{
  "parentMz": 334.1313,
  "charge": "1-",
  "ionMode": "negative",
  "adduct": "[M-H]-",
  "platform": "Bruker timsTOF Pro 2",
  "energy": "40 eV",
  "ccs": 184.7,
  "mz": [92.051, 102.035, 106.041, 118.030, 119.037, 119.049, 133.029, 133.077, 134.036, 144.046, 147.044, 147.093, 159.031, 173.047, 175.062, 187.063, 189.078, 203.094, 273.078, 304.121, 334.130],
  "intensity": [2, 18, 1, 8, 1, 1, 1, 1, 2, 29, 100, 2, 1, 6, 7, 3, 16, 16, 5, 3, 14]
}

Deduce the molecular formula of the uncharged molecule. C18H17N5O2. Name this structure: 3-[4-({7-oxo-4H,7H-pyrazolo[1,5-a]pyrimidin-5-yl}methyl)morpholin-2-yl]benzonitrile. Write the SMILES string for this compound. N#Cc1cccc(C2CN(Cc3cc(=O)n4nccc4[nH]3)CCO2)c1.
